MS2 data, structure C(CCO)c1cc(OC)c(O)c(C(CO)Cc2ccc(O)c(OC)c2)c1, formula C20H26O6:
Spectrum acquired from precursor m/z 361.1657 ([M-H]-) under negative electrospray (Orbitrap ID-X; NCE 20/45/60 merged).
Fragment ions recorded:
(122.0366,0.05) (C7H6O2-)|(135.0444,0.21) (C8H7O2-)|(149.0600,0.05) (C9H9O2-)|(161.0599,0.08) (C10H9O2-)|(163.0392,0.05) (C9H7O3-)|(179.0705,0.09) (C10H11O3-)|(180.0783,0.60) (C10H12O3-)|(192.0782,0.10) (C11H12O3-)|(194.0574,0.10)|(194.0937,0.06) (C11H14O3-)|(212.0680,0.06)|(313.1072,0.08) (C18H17O5-)|(328.1306,0.10) (C19H20O5-)|(331.1542,0.16) (C19H23O5-)|(343.1543,0.09) (C20H23O5-)|(361.1648,1.00) (C20H25O6-)
